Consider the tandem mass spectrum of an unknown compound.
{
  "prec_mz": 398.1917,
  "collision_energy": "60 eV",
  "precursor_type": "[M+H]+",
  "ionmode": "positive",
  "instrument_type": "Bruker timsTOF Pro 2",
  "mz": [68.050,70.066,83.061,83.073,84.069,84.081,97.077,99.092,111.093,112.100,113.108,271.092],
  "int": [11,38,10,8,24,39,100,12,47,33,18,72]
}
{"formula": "C19H28FN3O3S", "groups": "amide, tertiary amine, sulfonamide, benzene ring, piperazine, aryl fluoride", "smiles": "N1(S(=O)(=O)c2ccccc2F)CCN(C(C)C(=O)NC2CCCCC2)CC1"}
